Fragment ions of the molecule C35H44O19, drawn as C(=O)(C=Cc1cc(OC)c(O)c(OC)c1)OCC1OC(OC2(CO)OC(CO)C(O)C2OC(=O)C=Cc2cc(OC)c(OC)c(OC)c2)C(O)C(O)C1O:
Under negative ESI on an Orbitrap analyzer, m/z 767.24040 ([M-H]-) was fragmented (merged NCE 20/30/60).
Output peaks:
                   M/Z  RelativeIntensity [%]
=============================================
             149.02397                     41
             164.04753                     35
             175.00352                     21
             190.02662                    100
             205.04971                     76
             223.05998                     89
             237.07596                     24
             265.07070                     20
